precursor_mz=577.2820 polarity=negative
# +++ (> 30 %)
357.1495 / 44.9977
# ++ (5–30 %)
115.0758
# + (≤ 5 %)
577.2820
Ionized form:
[M+HCOO]-
What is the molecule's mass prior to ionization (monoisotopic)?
532.2836
Molecular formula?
C30H41FO7
Looking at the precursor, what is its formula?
C31H42FO9-
Main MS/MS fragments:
115.0758 C6H11O2-, 44.9977 CHO2-
Which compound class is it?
Steroids and steroid derivatives / Pregnane steroids
What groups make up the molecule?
ester, ketone, alcohol, steroid-type tetracycle
Predicted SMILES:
CC(C)(C)CC(=O)OCC(=O)C12OC(C)(C)OC1CC1C3CCC4=CC(=O)C=CC4(C)C3(F)C(O)CC12C
Structure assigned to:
Triamcinolone hexacetonide
MS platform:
Orbitrap ID-X
Energy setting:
NCE 20%
